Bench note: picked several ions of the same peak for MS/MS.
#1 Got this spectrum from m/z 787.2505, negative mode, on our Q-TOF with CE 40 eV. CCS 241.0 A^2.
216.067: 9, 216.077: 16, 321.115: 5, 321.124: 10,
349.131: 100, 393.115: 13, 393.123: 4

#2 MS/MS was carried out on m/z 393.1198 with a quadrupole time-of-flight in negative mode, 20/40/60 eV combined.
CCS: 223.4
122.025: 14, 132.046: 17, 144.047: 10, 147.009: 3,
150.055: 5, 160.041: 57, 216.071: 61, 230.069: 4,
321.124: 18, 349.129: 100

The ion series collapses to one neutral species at 394.1289 from 787.2505 as [2M-H]-, 394.1271 from 393.1198 as [M-H]-.
1. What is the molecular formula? C20H18N4O5
2. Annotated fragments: from the [2M-H]- precursor, 349.131 C19H17N4O3-; 216.077 C11H10N3O2-
3. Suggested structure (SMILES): c1cccc(C(NC(=O)c2nnn(-c3ccc4c(c3)OCCO4)c2C)C(=O)O)c1
